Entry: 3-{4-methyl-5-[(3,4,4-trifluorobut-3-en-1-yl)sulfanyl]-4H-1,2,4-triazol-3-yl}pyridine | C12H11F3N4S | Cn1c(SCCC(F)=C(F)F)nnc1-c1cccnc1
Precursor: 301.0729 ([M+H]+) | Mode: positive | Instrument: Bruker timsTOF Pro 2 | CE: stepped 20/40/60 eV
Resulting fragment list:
- Intense: 193.055; 301.074
- Moderate: 78.034; 105.045; 119.061; 134.072; 191.039; 205.055
